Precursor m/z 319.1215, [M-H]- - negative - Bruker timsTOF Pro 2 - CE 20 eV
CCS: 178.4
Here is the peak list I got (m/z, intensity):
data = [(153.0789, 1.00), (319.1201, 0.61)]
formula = C15H17FN4O3
precursor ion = C15H16FN4O3-
name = 2-(2-fluoro-4-methoxyphenyl)-N-[(2R,3S)-2-(1H-1,2,4-triazol-5-yl)oxolan-3-yl]acetamide
smiles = c1c(OC)ccc(CC(=O)NC2CCOC2c2ncn[nH]2)c1F
